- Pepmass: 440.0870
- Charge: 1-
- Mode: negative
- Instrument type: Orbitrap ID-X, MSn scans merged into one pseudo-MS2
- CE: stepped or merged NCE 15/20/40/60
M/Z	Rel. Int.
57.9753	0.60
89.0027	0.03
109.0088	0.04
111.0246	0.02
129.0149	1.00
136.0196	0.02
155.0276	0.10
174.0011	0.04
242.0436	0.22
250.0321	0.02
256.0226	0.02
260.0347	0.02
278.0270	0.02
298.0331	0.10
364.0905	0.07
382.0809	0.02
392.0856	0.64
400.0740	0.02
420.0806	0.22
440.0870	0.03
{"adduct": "[M-H]-", "formula": "C22H17F2N3O3S", "groups": "amide; benzene ring; thiazole; pyrimidine; aryl fluoride", "smiles": "Cc1nc2scc(-c3cccc(NC(=O)COc4ccc(F)cc4F)c3)n2c(=O)c1C"}
